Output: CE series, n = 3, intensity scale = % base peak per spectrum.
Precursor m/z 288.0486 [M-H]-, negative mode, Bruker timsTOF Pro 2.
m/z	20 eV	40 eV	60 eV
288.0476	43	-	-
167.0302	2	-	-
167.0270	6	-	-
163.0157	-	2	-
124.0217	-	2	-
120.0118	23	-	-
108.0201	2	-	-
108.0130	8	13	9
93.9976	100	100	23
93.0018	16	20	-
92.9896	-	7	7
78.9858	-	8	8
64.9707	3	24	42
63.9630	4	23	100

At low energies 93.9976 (CH4NO2S-) dominates the spectrum; 63.9630 (O2S-) does so at high energies.
1. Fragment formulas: 120.0118 C3H6NO2S-; 108.0130 C2H6NO2S-; 93.9976 CH4NO2S-; 93.0018 C2H5O2S-; 64.9707 HO2S-; 63.9630 O2S-
2. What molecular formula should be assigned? C10H15N3O3S2
3. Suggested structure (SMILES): CNS(=O)(=O)CCNC(=O)c1csc(C2CC2)n1
